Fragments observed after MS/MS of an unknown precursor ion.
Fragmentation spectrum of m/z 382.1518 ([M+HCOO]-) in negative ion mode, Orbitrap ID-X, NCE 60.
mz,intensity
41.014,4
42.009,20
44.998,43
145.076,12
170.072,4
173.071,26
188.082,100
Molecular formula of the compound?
C18H19N5O2
Connectivity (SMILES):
Cc1ccc(C(=O)NCCc2ccc(O)cc2)c(-n2cnnn2)c1C
State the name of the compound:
EiM08-39695
